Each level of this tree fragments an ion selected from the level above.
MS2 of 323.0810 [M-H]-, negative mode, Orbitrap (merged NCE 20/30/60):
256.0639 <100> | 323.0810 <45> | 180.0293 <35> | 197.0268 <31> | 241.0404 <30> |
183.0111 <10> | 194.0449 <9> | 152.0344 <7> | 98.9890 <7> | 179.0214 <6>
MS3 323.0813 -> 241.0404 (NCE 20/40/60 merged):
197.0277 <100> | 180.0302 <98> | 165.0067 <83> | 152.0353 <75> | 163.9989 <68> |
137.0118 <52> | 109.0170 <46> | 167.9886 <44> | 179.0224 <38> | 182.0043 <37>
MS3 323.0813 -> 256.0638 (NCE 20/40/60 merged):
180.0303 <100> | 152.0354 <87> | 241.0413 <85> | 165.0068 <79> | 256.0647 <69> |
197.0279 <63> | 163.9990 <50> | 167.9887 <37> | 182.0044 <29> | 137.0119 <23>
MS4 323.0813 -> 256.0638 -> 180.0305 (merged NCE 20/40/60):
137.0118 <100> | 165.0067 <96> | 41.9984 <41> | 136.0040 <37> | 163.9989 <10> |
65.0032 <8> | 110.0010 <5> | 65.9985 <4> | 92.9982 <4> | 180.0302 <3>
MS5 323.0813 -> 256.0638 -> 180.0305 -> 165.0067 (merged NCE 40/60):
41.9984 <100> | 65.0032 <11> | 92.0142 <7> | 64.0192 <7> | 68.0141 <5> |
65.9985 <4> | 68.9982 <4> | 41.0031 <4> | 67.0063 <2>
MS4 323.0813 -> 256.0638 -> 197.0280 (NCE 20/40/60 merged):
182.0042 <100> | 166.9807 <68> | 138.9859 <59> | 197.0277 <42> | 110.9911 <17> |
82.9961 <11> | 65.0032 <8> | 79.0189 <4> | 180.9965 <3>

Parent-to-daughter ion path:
C13H15N4O4S- -(C2HN3)-> C11H14NO4S- -(C2H5NO)-> C9H9O3S-
Formula: C13H16N4O4S
Smiles: COc1cc(NC(=O)CSc2cn[nH]n2)cc(OC)c1OC
Name: 2-(1H-1,2,3-triazol-5-ylsulfanyl)-N-(3,4,5-trimethoxyphenyl)acetamide
